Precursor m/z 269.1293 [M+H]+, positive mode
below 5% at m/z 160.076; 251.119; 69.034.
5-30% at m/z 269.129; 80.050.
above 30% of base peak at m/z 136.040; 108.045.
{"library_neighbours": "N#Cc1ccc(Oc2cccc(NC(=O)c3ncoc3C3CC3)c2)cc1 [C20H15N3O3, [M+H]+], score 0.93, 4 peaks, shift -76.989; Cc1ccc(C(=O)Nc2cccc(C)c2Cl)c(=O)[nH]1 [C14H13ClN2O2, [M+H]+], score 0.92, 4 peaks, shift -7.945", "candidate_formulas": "C13H17FN2O3 (-1.1 ppm), C16H16N2O2 (+3.2 ppm), C10H18F2N2O4 (-5.4 ppm), C11H16F4N2O (+8.0 ppm); 19 CHNOPSFCl formulas within 10 ppm", "formula": "C16H16N2O2", "fragments": "251.119 C16H15N2O+, 160.076 C10H10NO+, 136.040 C7H6NO2+, 108.045 C6H6NO+, 80.050 C5H6N+", "smiles": "O=C(Nc1ccc2c(c1)CCC2)c1ncoc1C1CC1", "instrument": "Bruker timsTOF Pro 2", "collision_energy": "20/40/60 eV combined", "ccs": "166.5"}
